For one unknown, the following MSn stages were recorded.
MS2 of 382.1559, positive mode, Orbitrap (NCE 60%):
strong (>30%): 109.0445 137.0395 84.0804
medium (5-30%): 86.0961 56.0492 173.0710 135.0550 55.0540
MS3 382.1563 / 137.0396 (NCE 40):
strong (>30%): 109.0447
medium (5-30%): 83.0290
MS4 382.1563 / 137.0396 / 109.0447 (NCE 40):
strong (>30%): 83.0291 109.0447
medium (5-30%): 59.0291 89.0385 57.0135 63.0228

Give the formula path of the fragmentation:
C21H21FN3O3+, minus C13H15N3O2 gives C8H6FO+, minus CO gives C7H6F+
Adduct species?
[M+H]+
Elemental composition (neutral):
C21H20FN3O3
Q: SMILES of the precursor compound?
O=C(C1Cc2cc(F)ccc2O1)N1CCC(n2c(=O)[nH]c3ccccc32)CC1
